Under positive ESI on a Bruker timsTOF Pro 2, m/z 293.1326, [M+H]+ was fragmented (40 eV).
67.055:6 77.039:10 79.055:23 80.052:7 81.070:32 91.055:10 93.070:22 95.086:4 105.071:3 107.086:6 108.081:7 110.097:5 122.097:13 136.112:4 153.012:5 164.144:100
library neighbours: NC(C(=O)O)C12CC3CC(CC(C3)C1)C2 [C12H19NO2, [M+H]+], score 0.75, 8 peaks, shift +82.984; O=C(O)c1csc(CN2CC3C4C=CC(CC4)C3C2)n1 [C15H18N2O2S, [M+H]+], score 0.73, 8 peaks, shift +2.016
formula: C15H20N2O2S
groups: carboxylic acid; tertiary amine; pyrrolidine; thiazole
smiles: O=C(O)c1csc(CN2CC(C3CC3)CC2C2CC2)n1
name: rac-2-{[(2R,4S)-2,4-dicyclopropylpyrrolidin-1-yl]methyl}-1,3-thiazole-4-carboxylic acid
